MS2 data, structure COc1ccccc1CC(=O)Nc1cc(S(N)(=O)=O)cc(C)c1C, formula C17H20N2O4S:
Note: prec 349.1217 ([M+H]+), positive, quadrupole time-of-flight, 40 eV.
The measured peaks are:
91.054 / 230 "C7H7+", 93.070 / 44 "C7H9+", 105.070 / 45 "C8H9+", 121.065 / 420 "C8H9O+", 134.097 / 461 "C9H12N+", 160.076 / 49 "C10H10NO+", 182.097 / 36, 193.094 / 36, 194.097 / 114, 208.112 / 97 "C15H14N+", 209.118 / 63, 210.092 / 363, 221.084 / 85, 223.112 / 65 "C16H15O+", 224.109 / 111, 225.115 / 1000, 236.107 / 53 "C16H14NO+", 238.087 / 48, 240.138 / 166 "C16H18NO+", 253.110 / 61 "C16H15NO2+"
